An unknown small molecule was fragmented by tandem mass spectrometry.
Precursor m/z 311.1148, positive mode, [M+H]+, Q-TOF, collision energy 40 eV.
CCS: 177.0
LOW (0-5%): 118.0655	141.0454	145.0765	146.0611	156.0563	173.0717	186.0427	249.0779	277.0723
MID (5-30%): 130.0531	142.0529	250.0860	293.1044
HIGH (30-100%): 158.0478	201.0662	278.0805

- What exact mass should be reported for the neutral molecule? 310.1066
- What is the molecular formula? C16H14N4O3
- Unsaturation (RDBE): 12
- Name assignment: N-(4-hydroxypyridin-3-yl)-1-(4-methoxyphenyl)-1H-pyrazole-3-carboxamide
- Propose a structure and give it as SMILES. COc1ccc(-n2ccc(C(=O)Nc3cnccc3O)n2)cc1
